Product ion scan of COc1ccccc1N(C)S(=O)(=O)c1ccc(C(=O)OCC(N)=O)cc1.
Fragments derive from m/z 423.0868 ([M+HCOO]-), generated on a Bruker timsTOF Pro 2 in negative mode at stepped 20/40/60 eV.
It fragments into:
377.0820:100[C17H17N2O6S-] 177.0430:29[C9H7NO3-] 320.0610:26[C15H14NO5S-] 139.9936:24[C6H4O2S-] 276.0708:16[C14H14NO3S-] 120.0220:11[C7H4O2-] 119.0365:5 76.0323:2[C6H4-]
Ion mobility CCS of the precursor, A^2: 188.9
